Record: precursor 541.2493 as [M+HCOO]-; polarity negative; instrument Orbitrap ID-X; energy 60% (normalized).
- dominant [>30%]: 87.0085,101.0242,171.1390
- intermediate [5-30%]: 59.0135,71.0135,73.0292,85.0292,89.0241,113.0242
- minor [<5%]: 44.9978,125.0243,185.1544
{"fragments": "171.1390 C10H19O2-; 101.0242 C4H5O3-; 87.0085 C3H3O3-", "formula": "C22H40O12", "rdbe": "3", "smiles": "CC(C)CCCCCCC(=O)OCC1OC(OC2OC(CO)C(O)C(O)C2O)C(O)C(O)C1O"}
